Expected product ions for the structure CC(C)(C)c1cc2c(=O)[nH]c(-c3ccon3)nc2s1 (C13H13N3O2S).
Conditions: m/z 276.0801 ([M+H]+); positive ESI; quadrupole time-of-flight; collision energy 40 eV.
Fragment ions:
164.042 (28) <C8H8N2S+>
206.051 (28) <C10H10N2OS+>
207.059 (42) <C10H11N2OS+>
218.040 (33) <C10H8N3OS+>
232.055 (44) <C11H10N3OS+>
246.034 (70) <C11H8N3O2S+>
260.050 (100) <C12H10N3O2S+>
261.057 (54) <C12H11N3O2S+>
